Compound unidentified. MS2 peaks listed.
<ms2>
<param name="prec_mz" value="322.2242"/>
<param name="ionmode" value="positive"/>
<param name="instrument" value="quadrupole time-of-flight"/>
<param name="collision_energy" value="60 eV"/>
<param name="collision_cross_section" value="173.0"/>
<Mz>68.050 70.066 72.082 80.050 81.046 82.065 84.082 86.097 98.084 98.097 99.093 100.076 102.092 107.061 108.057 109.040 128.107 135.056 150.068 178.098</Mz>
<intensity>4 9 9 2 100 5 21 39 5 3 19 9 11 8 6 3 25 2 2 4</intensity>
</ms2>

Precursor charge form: [M+H]+
Top-ranked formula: C16H27N5O2
Name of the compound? 1-{4-[(4-ethylmorpholin-2-yl)methyl]piperazin-1-yl}-2-(1H-pyrazol-5-yl)ethan-1-one
Assigned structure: C1CN(CC)CC(CN2CCN(C(=O)Cc3ccn[nH]3)CC2)O1
